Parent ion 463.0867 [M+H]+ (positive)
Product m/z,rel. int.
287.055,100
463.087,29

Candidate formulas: C21H18O12 (-0.9 ppm), C11H20Cl2F4N6O5 (-3.1 ppm), C15H23ClO14 (+3.9 ppm), C12H18Cl2F6N6O2 (+4.7 ppm); 217 CHNOPSFCl formulas within 5 ppm. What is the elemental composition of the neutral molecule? C21H18O12. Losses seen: C6H8O6 (an anhydro-hexuronic acid) to 287.055. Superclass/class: Phenylpropanoids and polyketides > Flavonoids > Flavonoid glycosides. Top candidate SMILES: c1(O)cc(O)cc2oc(-c3ccc(O)c(OC4OC(C(=O)O)C(O)C(O)C4O)c3)cc(=O)c12. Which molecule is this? Luteolin 3'-o-glucuronide. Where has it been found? Salvia officinalis, Salvia rosmarinus, Melissa officinalis, Marchantia berteroana. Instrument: Orbitrap ID-X. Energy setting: NCE 20.
